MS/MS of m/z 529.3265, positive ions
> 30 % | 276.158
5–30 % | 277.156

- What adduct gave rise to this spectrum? [2M+Na]+
- Formula: C14H23NO3
- Instrument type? Bruker timsTOF Pro 2
- Collision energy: 20/40/60 eV combined
- Collision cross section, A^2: 234.3
